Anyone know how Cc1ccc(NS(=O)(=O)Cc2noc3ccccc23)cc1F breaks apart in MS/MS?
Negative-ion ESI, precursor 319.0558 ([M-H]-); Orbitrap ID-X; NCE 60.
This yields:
41.998; 0.029
90.035; 0.059 [C6H4N-]
93.034; 0.028
109.046; 0.020 [C7H6F-]
118.030; 1.000 [C7H4NO-]
123.049; 0.334
124.057; 0.429 [C7H7FN-]
152.052; 0.066
